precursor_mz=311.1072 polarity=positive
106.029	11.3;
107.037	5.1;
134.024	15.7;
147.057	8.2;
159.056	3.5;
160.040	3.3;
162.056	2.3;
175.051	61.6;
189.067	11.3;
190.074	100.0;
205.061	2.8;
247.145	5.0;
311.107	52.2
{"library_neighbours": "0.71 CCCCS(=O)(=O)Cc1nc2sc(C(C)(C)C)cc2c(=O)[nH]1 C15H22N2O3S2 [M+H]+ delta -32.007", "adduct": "[M+H]+", "formula": "C14H18N2O4S", "fragments": "190.074 C10H10N2O2+, 189.067 C10H9N2O2+, 175.051 C9H7N2O2+, 160.040 C9H6NO2+, 159.056 C9H7N2O+, 147.057 C8H7N2O+", "smiles": "CCCCS(=O)(=O)Cc1nc2ccc(OC)cc2c(=O)[nH]1", "name": "2-[(butane-1-sulfonyl)methyl]-6-methoxy-3,4-dihydroquinazolin-4-one", "instrument": "Bruker timsTOF Pro 2", "collision_energy": "stepped 20/40/60 eV"}
